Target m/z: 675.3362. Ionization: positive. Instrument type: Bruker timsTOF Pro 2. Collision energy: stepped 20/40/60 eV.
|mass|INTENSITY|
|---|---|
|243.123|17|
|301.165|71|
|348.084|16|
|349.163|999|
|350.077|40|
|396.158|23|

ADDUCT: [2M+Na]+
FORMULA: C18H22N4O2
SMILES: c1cccc2c1CCC(C(=O)N(C)Cc1ccnc(N(C)C)n1)O2
